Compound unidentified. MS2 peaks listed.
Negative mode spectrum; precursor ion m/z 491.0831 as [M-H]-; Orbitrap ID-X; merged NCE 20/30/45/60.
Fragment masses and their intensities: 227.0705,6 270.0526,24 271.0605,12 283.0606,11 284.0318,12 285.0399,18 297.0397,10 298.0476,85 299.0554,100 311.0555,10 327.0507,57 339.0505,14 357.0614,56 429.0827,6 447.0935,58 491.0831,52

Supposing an [M-H]- ion, M works out to 491.0831 + 1.0073 = 492.0904 Da.
Candidates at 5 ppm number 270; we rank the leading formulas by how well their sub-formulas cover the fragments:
C22H20O13 0.0 ppm, 100%
C24H23ClFO6P -0.2 ppm, 100%
C22H11F3N8O3 -0.5 ppm, 100%
C14H21F5O13 +0.3 ppm, 99%
Tied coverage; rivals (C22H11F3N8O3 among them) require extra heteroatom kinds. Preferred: C22H20O13, 0.0 ppm, RDBE 13.
Assign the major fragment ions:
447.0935 C21H19O11-, loss of carbon dioxide (CO2)
357.0614 C18H13O8-, loss of C4H6O5
339.0505 C18H11O7-, loss of C4H8O6
327.0507 C17H11O7-, loss of C5H8O6
299.0554 C16H11O6-, loss of C6H8O7
298.0476 C16H10O6-, loss of C6H9O7
285.0399 C15H9O6-, loss of C7H10O7
284.0318 C15H8O6-, loss of C7H11O7
270.0526 C15H10O5-, loss of C7H9O8
Q: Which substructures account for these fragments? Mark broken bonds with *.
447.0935 *c1c(O)cc2c(c1C)C(=O)c1c(O)c(C3OC(CO)C(O)C(O)C3O)c(O)c(O)c1C2=O
285.0399 *c1c(O)cc2c(c1C)C(=O)c1c(O)c(*)c(O)c(O)c1C2=O
284.0318 *c1c(O)cc2c(c1C)C(=O)c1c(O)c(*)c(O)c(O)c1C2=O
Answer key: Carminic acid (C22H20O13); SMILES Cc1c(C(=O)O)c(O)cc2c1C(=O)c1c(O)c(C3OC(CO)C(O)C(O)C3O)c(O)c(O)c1C2=O
